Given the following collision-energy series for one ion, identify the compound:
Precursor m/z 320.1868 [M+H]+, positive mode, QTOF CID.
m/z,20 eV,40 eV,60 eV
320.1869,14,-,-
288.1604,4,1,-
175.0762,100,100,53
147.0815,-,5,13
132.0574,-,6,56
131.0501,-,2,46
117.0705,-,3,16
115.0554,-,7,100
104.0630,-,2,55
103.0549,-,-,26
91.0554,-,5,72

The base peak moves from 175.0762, C11H11O2+, at the lowest energy to 115.0554, C9H7+, at the highest.
1. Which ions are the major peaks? 175.0762 C11H11O2+, 147.0815 C10H11O+, 132.0574 C9H8O+, 131.0501 C9H7O+, 117.0705 C9H9+, 115.0554 C9H7+, 104.0630 C8H8+, 103.0549 C8H7+
2. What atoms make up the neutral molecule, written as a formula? C18H25NO4
3. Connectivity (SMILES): COCC1CC(OC)CN1C(=O)c1ccc(OC)c(C2CC2)c1
